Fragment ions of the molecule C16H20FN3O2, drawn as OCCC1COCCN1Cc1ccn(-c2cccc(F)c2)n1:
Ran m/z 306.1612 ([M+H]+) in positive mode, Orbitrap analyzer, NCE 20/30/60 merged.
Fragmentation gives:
strong (>30%): 175.0666 [C10H8FN2+]
medium (5-30%): 134.0398 135.0477 148.0555 170.0411 306.1614 [C16H21FN3O2+]
weak (<5%): 113.0394 122.0398 123.0349 128.0493 [C9H6N+] 152.0866 155.0813 176.0487
